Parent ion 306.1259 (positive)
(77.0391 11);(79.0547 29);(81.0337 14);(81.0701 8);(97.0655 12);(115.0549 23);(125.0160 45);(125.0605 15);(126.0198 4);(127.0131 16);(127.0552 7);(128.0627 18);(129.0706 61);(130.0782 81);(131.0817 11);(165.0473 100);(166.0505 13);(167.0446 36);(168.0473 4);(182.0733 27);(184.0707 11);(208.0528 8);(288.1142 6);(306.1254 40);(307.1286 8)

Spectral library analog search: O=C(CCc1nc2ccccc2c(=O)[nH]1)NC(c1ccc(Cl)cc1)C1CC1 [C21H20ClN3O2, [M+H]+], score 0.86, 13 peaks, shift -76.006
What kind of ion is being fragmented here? [M+H]+
Which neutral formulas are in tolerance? C17H20ClNO2 (+1.2 ppm), C12H23ClF3NS (-1.8 ppm), C7H21ClFN7OS (-4.8 ppm), C11H20F4NO2P (+6.0 ppm); 41 CHNOPSFCl formulas within 10 ppm
Deduce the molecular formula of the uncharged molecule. C17H20ClNO2
Composition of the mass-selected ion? C17H21ClNO2+
Annotated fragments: 182.0733 C10H13ClN+; 165.0473 C10H10Cl+; 130.0782 C10H10+; 129.0706 C10H9+; 128.0627 C10H8+; 125.0160 C7H6Cl+; 115.0549 C9H7+; 79.0547 C6H7+
Which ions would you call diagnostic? 125.0160 = chlorobenzyl; 77.0391 = phenyl
Proposed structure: C1CC2OC1CC2C(=O)NC(c1ccc(Cl)cc1)C1CC1
MS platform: Bruker timsTOF Pro 2
CE: 20/40/60 eV combined
CCS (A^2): 174.2
